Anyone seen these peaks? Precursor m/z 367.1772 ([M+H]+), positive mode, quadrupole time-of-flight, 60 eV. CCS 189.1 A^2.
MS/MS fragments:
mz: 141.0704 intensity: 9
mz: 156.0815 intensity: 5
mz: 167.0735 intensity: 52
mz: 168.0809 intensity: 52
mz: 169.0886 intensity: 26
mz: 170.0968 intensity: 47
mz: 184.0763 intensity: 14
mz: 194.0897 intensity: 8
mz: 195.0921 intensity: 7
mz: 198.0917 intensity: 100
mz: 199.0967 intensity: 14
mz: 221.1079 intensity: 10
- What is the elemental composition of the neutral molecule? C20H22N4O3
- Notes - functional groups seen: methoxy; tertiary amine; benzene ring; pyridine; morpholine
- Suggested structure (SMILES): COc1ccc(-c2ccncc2)cc1CN1CCOCC1c1nc(C)no1
